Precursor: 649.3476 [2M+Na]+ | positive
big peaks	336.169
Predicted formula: C18H23N3O2
Identify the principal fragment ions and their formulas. 336.169 C18H23N3NaO2+
Instrument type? Bruker timsTOF Pro 2
Energy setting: 60 eV
CCS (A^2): 264.0
